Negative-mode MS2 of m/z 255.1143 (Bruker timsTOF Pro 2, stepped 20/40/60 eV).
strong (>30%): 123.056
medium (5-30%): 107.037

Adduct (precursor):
[M-H]-
Molecular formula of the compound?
C15H16N2O2
Which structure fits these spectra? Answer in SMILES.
Cc1cccc(CC(=O)NCc2ncccc2O)c1
Which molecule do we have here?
N-[(3-hydroxypyridin-2-yl)methyl]-2-(3-methylphenyl)acetamide
